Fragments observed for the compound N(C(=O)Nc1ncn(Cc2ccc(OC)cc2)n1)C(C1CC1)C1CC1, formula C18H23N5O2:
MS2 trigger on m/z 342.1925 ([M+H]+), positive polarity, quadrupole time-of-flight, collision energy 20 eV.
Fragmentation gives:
strong (>30%): 95.087 121.066
medium (5-30%): 93.071
weak (<5%): 342.193
Collision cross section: 192.3
